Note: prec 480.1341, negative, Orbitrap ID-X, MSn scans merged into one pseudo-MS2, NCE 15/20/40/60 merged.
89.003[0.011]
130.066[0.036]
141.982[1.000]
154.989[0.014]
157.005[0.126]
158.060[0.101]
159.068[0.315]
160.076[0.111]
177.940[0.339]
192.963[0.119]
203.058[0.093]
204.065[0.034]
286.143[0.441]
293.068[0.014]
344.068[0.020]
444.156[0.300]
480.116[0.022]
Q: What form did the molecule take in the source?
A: [M+Cl]-
Q: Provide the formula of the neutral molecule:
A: C24H28ClNO5
Q: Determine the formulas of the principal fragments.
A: 444.156 C24H27ClNO5-, 159.068 C10H9NO-, 157.005 C7H6ClO2-
Q: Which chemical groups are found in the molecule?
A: ester; ketone; phenol; methoxy; benzene ring; aryl chloride
Q: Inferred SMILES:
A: COc1cc(C2C(C(=O)OC3CCCCC3)=C(C)NC3=C2C(=O)CCC3)cc(Cl)c1O
